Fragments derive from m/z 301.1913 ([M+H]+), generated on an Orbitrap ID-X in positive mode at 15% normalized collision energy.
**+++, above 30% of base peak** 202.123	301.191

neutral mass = 300.1838
formula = C18H24N2O2
smiles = CC(=O)N1CCC(C(=O)NC2CCC2)(c2ccccc2)CC1
